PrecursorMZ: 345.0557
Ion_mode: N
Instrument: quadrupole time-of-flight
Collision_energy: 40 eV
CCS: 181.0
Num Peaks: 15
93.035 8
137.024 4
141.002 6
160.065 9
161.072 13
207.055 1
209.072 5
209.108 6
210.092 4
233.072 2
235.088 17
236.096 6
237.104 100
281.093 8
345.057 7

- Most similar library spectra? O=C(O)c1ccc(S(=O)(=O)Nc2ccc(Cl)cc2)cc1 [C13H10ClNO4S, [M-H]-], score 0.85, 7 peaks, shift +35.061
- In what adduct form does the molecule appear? [M-H]-
- Neutral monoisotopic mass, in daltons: 346.0623
- Proposed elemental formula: C16H14N2O5S
- Formula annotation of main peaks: 161.072 C9H9N2O-, 160.065 C9H8N2O-, 141.002 C6H5O2S-, 93.035 C6H5O-
- Annotation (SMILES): O=C1CCc2cc(NS(=O)(=O)c3ccc(C(=O)O)cc3)ccc2N1
- State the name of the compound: 4-[(2-oxo-1,2,3,4-tetrahydroquinolin-6-yl)sulfamoyl]benzoic acid
